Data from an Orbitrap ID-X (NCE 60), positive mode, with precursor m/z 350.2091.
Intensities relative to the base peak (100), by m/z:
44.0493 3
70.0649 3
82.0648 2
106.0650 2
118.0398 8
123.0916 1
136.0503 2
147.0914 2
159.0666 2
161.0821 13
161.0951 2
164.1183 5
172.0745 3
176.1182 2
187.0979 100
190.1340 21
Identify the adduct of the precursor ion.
[M+H]+
What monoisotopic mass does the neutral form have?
349.2015
Identify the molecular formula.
C19H23N7
Precursor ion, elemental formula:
C19H24N7+
What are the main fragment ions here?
190.1340 C11H16N3+; 187.0979 C10H11N4+; 161.0821 C8H9N4+
Determine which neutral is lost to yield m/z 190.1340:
C8H8N4
What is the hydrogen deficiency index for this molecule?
12
Annotated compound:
2-cyclopropyl-4,5-dimethyl-6-(4-{7H-pyrrolo[2,3-d]pyrimidin-4-yl}piperazin-1-yl)pyrimidine
SMILES:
Cc1nc(C2CC2)nc(N2CCN(c3ncnc4[nH]ccc34)CC2)c1C
